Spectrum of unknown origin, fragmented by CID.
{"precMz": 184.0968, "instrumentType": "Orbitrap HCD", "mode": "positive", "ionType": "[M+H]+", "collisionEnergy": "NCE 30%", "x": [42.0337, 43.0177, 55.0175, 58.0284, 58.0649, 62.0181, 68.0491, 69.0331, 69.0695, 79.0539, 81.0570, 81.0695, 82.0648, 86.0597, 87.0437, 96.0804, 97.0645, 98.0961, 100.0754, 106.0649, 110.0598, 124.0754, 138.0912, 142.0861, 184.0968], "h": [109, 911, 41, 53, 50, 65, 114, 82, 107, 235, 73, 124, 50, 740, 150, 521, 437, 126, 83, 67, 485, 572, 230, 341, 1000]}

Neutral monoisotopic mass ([M+H]+): 184.0968 - 1.0073 = 183.0895 Da
The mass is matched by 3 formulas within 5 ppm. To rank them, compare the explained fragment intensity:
C9H13NO3 -0.1 ppm, 99%
C7H15F2NS +1.1 ppm, 8%
C4H14ClN5O +4.6 ppm, 1%
m/z 43.0177 fits C2H3O+ from C9H13NO3 but has no sub-formula in C7H15F2NS.
C9H13NO3 was retained as the molecular formula: -0.1 ppm, RDBE 4, best fragment agreement.
Fragment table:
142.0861 C7H12NO2+, loss of C2H2O
138.0912 C8H12NO+, loss of formic acid (or H2O + CO) (CH2O2)
124.0754 C7H10NO+, loss of C2H4O2
110.0598 C6H8NO+, loss of C3H6O2
98.0961 C6H12N+, loss of C3H2O3
96.0804 C6H10N+, loss of C3H4O3
87.0437 C4H7O2+, loss of C5H7NO
68.0491 C4H6N+, loss of C5H8O3
43.0177 C2H3O+, loss of C7H11NO2
These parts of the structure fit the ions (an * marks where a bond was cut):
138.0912 *C(C)Cc1c(C)noc1C
110.0598 *Cc1c(C)noc1C
87.0437 *CC(C)C(=O)O
Annotation: o1nc(C)c(CC(C)C(=O)O)c1C, C9H13NO3
